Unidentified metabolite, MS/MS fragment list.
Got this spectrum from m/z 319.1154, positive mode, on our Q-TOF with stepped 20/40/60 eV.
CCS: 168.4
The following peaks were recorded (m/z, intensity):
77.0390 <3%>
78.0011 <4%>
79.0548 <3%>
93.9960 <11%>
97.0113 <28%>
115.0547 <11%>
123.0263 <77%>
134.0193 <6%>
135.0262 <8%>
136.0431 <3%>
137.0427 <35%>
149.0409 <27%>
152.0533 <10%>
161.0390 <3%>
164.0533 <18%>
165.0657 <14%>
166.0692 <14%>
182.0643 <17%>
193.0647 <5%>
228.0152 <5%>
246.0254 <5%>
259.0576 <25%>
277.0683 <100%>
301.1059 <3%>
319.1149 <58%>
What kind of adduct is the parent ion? [M+H]+
Assigned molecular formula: C13H22N2O3S2
Please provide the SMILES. CC(C)N(C)S(=O)(=O)N1CC(CO)C(c2ccsc2)C1
Name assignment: 3-(hydroxymethyl)-N-methyl-N-(propan-2-yl)-4-(thiophen-3-yl)pyrrolidine-1-sulfonamide
